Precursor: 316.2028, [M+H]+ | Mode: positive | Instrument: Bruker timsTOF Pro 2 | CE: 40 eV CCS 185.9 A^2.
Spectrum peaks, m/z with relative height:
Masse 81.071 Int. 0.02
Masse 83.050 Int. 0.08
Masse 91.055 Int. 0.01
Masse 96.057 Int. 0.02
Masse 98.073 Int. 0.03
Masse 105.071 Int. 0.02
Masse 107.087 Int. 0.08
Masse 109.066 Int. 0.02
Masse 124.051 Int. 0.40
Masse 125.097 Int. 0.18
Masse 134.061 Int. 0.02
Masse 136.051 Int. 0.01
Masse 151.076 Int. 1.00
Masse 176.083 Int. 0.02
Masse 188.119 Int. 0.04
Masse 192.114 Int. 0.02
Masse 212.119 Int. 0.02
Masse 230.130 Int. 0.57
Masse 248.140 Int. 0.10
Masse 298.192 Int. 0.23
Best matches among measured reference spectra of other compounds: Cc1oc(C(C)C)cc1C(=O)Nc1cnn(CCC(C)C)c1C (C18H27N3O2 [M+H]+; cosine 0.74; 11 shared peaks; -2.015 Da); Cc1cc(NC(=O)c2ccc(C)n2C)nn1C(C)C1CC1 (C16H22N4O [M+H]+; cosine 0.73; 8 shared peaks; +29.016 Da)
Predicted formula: C18H25N3O2
Assign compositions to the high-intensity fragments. 298.192 C18H24N3O+; 248.140 C13H18N3O2+; 230.130 C13H16N3O+; 151.076 C9H11O2+; 125.097 C8H13O+; 124.051 C5H6N3O+; 107.087 C8H11+; 83.050 C5H7O+
Moieties: amide; furan; pyrazole
2D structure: Cc1oc(C(C)C)cc1C(=O)Nc1cc(C)n(C(C)C2CC2)n1
